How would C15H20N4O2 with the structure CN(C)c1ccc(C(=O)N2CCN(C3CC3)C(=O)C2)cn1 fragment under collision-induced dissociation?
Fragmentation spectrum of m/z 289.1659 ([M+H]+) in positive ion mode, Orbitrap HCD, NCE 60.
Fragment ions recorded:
LARGE (>30%): 149.0707 [C8H9N2O+]
MEDIUM (5-30%): 94.0648 [C6H8N+]	121.0758 [C7H9N2+]
SMALL (<5%): 80.0492 [C5H6N+]	92.0492 [C6H6N+]	93.0570 [C6H7N+]	135.0550 [C7H7N2O+]	139.0863 [C7H11N2O+]
